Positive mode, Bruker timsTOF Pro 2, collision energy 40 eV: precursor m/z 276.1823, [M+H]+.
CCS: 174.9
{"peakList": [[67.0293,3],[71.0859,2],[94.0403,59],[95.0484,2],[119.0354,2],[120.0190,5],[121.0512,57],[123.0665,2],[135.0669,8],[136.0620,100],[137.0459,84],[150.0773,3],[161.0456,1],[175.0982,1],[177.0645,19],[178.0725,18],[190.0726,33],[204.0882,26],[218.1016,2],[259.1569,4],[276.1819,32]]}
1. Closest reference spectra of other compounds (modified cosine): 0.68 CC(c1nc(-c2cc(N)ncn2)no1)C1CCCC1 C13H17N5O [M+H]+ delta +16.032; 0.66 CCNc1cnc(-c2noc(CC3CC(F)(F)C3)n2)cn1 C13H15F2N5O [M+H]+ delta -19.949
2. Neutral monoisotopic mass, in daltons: 275.1746
3. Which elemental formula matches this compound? C14H21N5O
4. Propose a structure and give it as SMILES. CCC(Cc1nc(-c2nccc(N)n2)no1)C(C)(C)C
